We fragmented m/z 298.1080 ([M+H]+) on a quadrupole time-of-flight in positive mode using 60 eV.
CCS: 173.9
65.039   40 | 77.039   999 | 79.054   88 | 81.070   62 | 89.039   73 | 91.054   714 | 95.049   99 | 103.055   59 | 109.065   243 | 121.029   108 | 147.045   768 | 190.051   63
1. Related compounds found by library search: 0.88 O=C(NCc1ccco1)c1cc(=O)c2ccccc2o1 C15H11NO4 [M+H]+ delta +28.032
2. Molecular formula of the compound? C17H15NO4
3. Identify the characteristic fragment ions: 77.039 = phenyl
4. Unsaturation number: 11
5. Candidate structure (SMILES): Cc1ccc(C(C)NC(=O)c2cc(=O)c3ccccc3o2)o1
